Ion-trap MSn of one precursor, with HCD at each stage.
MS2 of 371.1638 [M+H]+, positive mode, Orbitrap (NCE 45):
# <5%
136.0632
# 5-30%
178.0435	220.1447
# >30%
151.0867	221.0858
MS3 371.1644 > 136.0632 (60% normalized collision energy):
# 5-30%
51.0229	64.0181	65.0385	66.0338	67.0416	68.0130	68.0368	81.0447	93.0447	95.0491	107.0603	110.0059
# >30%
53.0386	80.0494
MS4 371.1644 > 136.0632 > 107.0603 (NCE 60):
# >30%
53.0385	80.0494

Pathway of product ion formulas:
C18H23N6OS+ -(C11H15N4S)-> C7H8N2O+ -(CHO)-> C6H7N2+
{"formula": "C18H22N6OS", "smiles": "n1cnc2sccc2c1N1CCN(C(=O)c2cn[nH]c2C(C)(C)C)CC1"}
